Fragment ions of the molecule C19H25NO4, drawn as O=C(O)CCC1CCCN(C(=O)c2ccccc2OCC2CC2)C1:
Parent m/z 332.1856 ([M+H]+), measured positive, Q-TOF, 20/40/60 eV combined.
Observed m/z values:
strong (>30%): 121.0291 140.1075 278.1393 332.1862
medium (5-30%): 93.0340 96.0811 158.1182 175.0760 212.1654
weak (<5%): 133.0289 147.0813 260.1296
